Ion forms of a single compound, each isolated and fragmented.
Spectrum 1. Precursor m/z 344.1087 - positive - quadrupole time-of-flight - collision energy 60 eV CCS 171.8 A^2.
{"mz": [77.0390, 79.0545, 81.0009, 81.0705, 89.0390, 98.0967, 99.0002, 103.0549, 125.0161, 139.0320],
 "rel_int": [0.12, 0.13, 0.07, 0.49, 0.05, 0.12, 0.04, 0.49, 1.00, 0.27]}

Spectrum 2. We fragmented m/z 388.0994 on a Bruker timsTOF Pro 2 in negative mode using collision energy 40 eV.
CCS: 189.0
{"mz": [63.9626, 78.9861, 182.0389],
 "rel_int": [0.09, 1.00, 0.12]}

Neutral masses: 343.1014 from 344.1087 as [M+H]+, 343.1012 from 388.0994 as [M+HCOO]-.
Which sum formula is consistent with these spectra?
C16H22ClNO3S
Top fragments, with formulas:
from the [M+HCOO]- precursor, 182.0389 C9H9ClNO-; 78.9861 CH3O2S-; 63.9626 O2S-
Structure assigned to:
3-(4-chlorophenyl)-N-[(1R,2R)-2-methanesulfonylcyclohexyl]propanamide
Structure, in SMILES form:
O=C(CCc1ccc(Cl)cc1)NC1CCCCC1S(C)(=O)=O
